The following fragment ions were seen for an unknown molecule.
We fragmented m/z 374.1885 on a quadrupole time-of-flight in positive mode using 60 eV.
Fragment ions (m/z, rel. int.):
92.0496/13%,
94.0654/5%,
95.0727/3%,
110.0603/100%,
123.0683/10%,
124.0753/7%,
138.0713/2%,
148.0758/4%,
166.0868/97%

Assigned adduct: [M+H]+. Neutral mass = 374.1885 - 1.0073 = 373.1812 Da.
Exam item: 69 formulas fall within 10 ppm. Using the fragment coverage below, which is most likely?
C17H25F2N3O4 -0.2 ppm, 100%
C20H24FN3O3 +2.8 ppm, 100%
C20H27N3O2S -3.1 ppm, 100%
Coverage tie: C20H24FN3O3 and C17H25F2N3O4. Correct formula C20H24FN3O3, mass error +2.8 ppm, RDBE 10.
Sub-formulas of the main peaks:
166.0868 C9H12NO2+, loss of C11H13FN2O
124.0753 C7H10NO+, loss of C13H15FN2O2
123.0683 C7H9NO+, loss of C13H16FN2O2
110.0603 C6H8NO+, loss of C14H17FN2O2
92.0496 C6H6N+, loss of C14H19FN2O3
Parts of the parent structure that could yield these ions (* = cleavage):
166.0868 *C(C)(O)Cn1ccc(C)cc1=O
124.0753 *Cn1ccc(C)cc1=O
123.0683 *Cn1ccc(C)cc1=O
110.0603 *n1ccc(C)cc1=O
The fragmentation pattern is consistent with Cc1ccn(CC(C)(O)C(=O)N2CCN(c3ccccc3F)CC2)c(=O)c1, formula C20H24FN3O3.
